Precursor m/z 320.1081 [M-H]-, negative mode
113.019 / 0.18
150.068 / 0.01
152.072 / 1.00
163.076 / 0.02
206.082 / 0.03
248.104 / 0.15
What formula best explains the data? C15H19N3O3S. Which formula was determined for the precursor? C15H18N3O3S-. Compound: (2S)-2-(1,3-dioxo-octahydro-1H-isoindol-2-yl)-N-(5-methyl-1,3-thiazol-2-yl)propanamide. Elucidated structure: Cc1cnc(NC(=O)C(C)N2C(=O)C3CCCCC3C2=O)s1. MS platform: Bruker timsTOF Pro 2. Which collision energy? 40 eV. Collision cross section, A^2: 174.0.
